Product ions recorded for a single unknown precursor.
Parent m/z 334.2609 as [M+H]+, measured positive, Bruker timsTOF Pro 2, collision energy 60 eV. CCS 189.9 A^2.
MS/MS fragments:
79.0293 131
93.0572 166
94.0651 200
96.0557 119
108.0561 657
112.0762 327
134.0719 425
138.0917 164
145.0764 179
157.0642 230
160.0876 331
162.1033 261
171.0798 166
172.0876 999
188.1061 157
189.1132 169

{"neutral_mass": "333.2529", "precursor_ion": "C18H32N5O+", "fragments": "172.0876 C10H10N3+, 160.0876 C9H10N3+, 134.0719 C7H8N3+, 112.0762 C6H10NO+, 108.0561 C5H6N3+", "formula": "C18H31N5O", "rdbe": "6", "groups": "amide, tertiary amine, aniline nitrogen, piperidine, pyrimidine", "smiles": "CC(C)CN(CCN(C)C)C(=O)C1CCN(c2ncccn2)CC1"}
